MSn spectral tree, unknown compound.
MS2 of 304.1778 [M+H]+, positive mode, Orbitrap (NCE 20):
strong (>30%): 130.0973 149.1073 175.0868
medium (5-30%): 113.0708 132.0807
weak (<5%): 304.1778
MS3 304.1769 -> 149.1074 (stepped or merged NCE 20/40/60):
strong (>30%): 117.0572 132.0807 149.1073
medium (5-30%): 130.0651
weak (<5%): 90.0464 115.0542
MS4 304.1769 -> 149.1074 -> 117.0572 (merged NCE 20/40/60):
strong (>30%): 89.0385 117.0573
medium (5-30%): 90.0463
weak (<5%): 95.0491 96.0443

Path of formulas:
C15H22N5O2+ -(C6H9N3O2)-> C9H13N2+ -(CH6N)-> C8H7N+
Deduce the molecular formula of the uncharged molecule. C15H21N5O2
Structure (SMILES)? C1CCc2cccnc2C1NC(=O)NCCN1CCNC1=O
